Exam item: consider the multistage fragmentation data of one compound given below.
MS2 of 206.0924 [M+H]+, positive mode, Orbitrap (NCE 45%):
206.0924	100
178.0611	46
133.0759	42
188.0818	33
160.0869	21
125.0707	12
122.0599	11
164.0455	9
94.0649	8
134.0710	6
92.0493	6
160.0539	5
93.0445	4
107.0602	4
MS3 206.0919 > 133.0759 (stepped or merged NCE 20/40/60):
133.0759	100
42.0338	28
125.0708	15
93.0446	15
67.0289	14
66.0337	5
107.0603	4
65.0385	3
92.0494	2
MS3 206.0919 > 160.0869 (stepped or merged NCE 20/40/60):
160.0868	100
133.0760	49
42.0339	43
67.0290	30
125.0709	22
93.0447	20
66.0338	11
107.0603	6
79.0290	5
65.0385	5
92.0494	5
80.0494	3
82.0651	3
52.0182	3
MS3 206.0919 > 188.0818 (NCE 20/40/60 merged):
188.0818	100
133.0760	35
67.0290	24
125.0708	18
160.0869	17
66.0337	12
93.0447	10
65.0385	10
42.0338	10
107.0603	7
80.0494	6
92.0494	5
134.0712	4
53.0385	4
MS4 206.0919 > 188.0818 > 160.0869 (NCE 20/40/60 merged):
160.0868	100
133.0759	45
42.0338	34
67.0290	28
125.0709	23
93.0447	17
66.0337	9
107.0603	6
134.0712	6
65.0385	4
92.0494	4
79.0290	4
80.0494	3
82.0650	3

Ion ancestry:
C10H12N3O2+ -(CH2O2)-> C9H10N3+
C10H12N3O2+ -(H2O)-> C10H10N3O+ -(CO)-> C9H10N3+
Formula	C10H11N3O2
Smiles	Cc1cc(C)nc2c(C(=O)O)c(C)nn12
